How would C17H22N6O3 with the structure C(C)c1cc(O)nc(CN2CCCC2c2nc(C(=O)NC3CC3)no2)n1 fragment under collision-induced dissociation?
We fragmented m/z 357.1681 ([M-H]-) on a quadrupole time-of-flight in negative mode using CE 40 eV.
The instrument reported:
strong (>30%): 136.064 137.072 [C7H9N2O-] 204.114 [C11H14N3O-]
medium (5-30%): 122.049 123.057 [C6H7N2O-] 136.054 176.083 [C9H10N3O-] 232.109
weak (<5%): 150.066 [C7H8N3O-] 152.083 [C7H10N3O-] 163.050 [C8H7N2O2-] 247.122
